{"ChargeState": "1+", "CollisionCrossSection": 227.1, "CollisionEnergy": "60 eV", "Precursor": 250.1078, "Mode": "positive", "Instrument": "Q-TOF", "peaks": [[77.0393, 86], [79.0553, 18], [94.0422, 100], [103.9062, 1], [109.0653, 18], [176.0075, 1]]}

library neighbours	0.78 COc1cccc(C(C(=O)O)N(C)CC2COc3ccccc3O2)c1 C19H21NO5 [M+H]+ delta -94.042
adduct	[M+H]+
formula	C13H15NO4
fragments	109.0653 C7H9O+, 94.0422 C6H6O+, 79.0553 C6H7+, 77.0393 C6H5+
diagnostic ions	77.0393 = phenyl
smiles	COc1ccc(C(NC(=O)C2CC2)C(=O)O)cc1
name	2-(cyclopropylformamido)-2-(4-methoxyphenyl)acetic acid
